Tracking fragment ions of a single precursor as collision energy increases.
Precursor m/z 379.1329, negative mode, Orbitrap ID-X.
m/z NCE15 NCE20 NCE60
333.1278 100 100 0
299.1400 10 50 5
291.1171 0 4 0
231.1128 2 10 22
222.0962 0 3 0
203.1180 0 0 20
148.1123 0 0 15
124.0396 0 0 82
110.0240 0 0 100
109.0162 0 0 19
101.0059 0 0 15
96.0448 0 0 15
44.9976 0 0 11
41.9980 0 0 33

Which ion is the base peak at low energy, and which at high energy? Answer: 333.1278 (C17H21N2O3S-) and 110.0240 (C5H4NO2-), respectively.
Q: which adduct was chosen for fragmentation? [M+HCOO]-
Predicted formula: C17H22N2O3S
Molecular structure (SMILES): c1cc(NC(=O)CN2C(=O)CSC(C)C2=O)ccc1CCCC
